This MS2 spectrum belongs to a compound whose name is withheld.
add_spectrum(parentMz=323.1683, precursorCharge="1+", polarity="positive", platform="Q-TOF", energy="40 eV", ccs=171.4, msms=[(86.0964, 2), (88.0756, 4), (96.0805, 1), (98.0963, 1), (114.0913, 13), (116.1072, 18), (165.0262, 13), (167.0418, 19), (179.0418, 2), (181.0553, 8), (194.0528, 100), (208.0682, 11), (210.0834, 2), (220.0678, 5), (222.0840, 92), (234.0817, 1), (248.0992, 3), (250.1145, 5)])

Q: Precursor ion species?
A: [M+H]+
Q: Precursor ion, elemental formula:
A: C16H21F2N4O+
Q: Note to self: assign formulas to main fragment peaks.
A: 222.0840 C11H10F2N3+, 194.0528 C9H6F2N3+, 167.0418 C8H5F2N2+
Q: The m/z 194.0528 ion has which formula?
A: C9H6F2N3+
Q: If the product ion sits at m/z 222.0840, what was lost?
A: C5H11NO
Q: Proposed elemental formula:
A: C16H20F2N4O
Q: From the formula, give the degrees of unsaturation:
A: 8
Q: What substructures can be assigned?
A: alcohol, tertiary amine, benzene ring, aryl fluoride
Q: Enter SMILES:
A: CC(CO)N1CCCN(c2cnc3cc(F)c(F)cc3n2)CC1
